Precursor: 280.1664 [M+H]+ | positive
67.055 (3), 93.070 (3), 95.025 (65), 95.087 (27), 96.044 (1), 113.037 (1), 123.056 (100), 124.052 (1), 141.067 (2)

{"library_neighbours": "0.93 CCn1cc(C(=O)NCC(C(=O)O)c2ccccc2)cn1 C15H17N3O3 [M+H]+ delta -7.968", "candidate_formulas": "C14H21N3O3 (+3.0 ppm), C12H23F2N3S (+3.8 ppm), C9H22ClN7O (+6.0 ppm); 12 CHNOPSFCl formulas within 10 ppm", "formula": "C14H21N3O3", "fragments": "123.056 C6H7N2O+; 95.087 C7H11+; 95.025 C4H3N2O+", "smiles": "O=C(NC1CCCCCC1C(=O)O)c1cnn(CC)c1", "name": "2-(1-ethyl-1H-pyrazole-4-amido)cycloheptane-1-carboxylic acid", "instrument": "Bruker timsTOF Pro 2", "collision_energy": "40 eV", "ccs": "164.8"}
